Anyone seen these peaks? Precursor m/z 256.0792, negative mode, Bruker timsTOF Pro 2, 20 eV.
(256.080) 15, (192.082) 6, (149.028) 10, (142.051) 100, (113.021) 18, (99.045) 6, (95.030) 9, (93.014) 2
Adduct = [M-H]-
Formula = C12H13F2NO3
Fragments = 192.082 C11H11FNO-; 149.028 C8H4FNO-; 142.051 C6H8NO3-; 113.021 C6H3F2-; 99.045 C5H7O2-; 95.030 C6H4F-
Groups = carboxylic acid; amide; benzene ring; aryl fluoride
Smiles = CC(C)C(NC(=O)c1c(F)cccc1F)C(=O)O
